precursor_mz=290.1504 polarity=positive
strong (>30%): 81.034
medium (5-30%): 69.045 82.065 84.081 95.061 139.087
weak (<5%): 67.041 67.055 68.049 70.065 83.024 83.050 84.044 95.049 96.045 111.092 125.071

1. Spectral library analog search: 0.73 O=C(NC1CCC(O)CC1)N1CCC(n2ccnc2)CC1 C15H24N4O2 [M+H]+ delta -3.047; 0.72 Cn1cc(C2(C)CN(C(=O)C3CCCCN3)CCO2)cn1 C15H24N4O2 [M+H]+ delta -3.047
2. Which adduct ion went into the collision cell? [M+H]+
3. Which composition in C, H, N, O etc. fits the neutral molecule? C15H19N3O3
4. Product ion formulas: 139.087 C7H11N2O+, 82.065 C5H8N+, 81.034 C5H5O+
5. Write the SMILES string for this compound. Cc1noc(C2CCCN(C(=O)CCc3ccco3)C2)n1
6. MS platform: Bruker timsTOF Pro 2
7. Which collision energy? 60 eV
8. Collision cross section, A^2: 157.0
